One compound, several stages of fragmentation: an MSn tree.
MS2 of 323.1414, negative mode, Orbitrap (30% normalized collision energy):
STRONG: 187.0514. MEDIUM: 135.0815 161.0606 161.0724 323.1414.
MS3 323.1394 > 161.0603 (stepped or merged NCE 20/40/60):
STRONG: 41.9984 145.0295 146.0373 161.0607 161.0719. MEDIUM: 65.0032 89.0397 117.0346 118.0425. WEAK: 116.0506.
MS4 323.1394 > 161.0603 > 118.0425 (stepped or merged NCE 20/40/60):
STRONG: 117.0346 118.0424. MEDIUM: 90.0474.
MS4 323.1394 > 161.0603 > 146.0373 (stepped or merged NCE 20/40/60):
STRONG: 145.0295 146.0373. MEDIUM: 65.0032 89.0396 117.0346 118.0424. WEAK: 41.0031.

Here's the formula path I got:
C19H19N2O3- -(C9H10N2O)-> C10H9O2- -(C2H3O)-> C8H6O-
C19H19N2O3- -(C9H10N2O)-> C10H9O2- -(CH3)-> C9H6O2-
PRECURSOR_TYPE:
[M-H]-
MolecularFormula:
C19H20N2O3
Output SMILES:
COc1cc(CC(=O)Nc2cccc3c2CCNC3=O)ccc1C
